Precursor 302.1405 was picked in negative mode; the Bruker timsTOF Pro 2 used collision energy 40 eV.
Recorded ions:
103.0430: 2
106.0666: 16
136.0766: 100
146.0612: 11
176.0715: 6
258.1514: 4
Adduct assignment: [M-H]-. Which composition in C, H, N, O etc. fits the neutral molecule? C17H21NO4. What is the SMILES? OC(=O)c1cc(COC)cc(NC(=O)CC2=CCCCC2)c1.
